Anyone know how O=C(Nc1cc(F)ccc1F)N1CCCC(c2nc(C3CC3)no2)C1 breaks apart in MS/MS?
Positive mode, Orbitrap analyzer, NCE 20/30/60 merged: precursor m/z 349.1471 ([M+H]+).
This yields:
mz 41.038 intens 6 C3H5+;
mz 53.002 intens 2 C3HO+;
mz 56.049 intens 2 C3H6N+;
mz 67.054 intens 8 C5H7+;
mz 82.065 intens 3 C5H8N+;
mz 84.044 intens 2 C4H6NO+;
mz 84.081 intens 7 C5H10N+;
mz 94.065 intens 13 C6H8N+;
mz 95.060 intens 15 C5H7N2+;
mz 109.039 intens 36 C5H5N2O+;
mz 109.076 intens 3 C6H9N2+;
mz 110.060 intens 3 C6H8NO+;
mz 112.076 intens 3 C6H10NO+;
mz 138.055 intens 3;
mz 139.087 intens 2 C7H11N2O+;
mz 164.118 intens 3 C9H14N3+;
mz 192.113 intens 37 C10H14N3O+;
mz 220.108 intens 100 C11H14N3O2+;
mz 349.147 intens 4 C17H19F2N4O2+
